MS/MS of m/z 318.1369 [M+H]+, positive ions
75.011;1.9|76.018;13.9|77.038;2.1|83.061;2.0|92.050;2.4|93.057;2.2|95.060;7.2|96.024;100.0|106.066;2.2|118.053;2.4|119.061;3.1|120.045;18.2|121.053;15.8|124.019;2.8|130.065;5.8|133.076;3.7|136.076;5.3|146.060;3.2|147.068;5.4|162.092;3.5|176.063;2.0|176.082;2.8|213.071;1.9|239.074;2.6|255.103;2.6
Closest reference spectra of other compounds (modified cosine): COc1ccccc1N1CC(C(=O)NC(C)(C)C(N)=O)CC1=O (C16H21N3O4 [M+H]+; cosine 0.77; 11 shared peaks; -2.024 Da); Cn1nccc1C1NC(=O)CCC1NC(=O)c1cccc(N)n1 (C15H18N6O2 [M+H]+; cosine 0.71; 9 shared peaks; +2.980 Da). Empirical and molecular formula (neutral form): C15H16FN5O2. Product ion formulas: 96.024 C5H3FN+, 95.060 C5H7N2+, 76.018 C5H2N+. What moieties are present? amide, lactam, pyridine, pyrazole, aryl fluoride. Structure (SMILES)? Cn1nccc1C1NC(=O)CCC1NC(=O)c1ccc(F)cn1. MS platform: Bruker timsTOF Pro 2. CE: 60 eV. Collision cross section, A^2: 174.9.
